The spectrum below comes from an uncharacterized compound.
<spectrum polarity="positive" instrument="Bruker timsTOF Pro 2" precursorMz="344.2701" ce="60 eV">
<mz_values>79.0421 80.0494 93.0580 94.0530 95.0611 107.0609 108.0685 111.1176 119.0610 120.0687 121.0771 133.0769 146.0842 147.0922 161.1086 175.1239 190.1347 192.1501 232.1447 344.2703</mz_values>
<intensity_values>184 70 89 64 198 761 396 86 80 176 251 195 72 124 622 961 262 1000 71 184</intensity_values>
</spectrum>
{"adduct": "[M+H]+", "neutral_mass": "343.2624", "precursor_ion": "C21H34N3O+", "fragments": "192.1501 C11H18N3+, 190.1347 C11H16N3+, 175.1239 C11H15N2+, 161.1086 C10H13N2+, 121.0771 C7H9N2+, 108.0685 C6H8N2+, 107.0609 C6H7N2+, 95.0611 C5H7N2+", "formula": "C21H33N3O", "rdbe": "7", "groups": "amide, aniline nitrogen, pyridine, piperidine", "smiles": "CC1(C)CCCCC1CC(=O)NCC1CCN(c2ccncc2)CC1"}
